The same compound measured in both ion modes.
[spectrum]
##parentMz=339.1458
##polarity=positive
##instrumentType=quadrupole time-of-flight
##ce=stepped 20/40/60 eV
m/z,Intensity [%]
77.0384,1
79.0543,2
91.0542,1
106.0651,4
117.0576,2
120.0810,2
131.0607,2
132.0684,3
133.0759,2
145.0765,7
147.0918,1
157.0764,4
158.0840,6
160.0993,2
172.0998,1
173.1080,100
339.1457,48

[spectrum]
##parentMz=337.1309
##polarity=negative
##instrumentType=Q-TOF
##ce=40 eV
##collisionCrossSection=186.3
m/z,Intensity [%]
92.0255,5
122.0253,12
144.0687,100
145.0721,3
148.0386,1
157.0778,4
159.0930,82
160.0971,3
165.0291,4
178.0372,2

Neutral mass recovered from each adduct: 338.1385 from 339.1458 as [M+H]+, 338.1382 from 337.1309 as [M-H]-.
formula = C18H18N4O3
fragments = from the [M-H]- precursor, 165.0291 C7H5N2O3-; 159.0930 C10H11N2-; 157.0778 C10H9N2-; 122.0253 C6H4NO2-
smiles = Cn1c(CCNC(=O)c2ccc([N+](=O)[O-])cc2)nc2cc(C)ccc21
name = N-[2-(1,5-dimethyl-1H-1,3-benzodiazol-2-yl)ethyl]-4-nitrobenzamide
